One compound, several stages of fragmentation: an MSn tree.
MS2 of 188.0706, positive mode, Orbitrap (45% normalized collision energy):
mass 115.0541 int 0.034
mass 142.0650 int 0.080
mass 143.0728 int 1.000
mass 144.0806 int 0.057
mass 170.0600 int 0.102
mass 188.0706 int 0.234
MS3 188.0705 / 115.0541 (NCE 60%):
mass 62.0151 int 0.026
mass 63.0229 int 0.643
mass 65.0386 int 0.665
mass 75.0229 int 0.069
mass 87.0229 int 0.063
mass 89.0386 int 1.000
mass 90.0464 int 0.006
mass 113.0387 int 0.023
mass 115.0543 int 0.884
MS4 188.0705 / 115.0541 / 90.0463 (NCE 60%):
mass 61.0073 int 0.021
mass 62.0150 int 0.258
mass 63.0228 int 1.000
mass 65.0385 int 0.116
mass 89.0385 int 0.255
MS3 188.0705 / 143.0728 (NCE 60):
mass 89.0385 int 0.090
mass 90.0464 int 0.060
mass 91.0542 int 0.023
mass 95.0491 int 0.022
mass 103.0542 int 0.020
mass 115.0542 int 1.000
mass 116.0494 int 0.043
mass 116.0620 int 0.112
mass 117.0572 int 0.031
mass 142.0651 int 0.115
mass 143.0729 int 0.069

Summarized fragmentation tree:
C11H10NO2+, minus CHO2 gives C10H9N+
- Name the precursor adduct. [M+H]+
- Deduce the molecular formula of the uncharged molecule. C11H9NO2
- Write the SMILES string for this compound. O=C(O)Cc1cncc2ccccc12
- Substance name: 2-(isoquinolin-4-yl)acetic acid
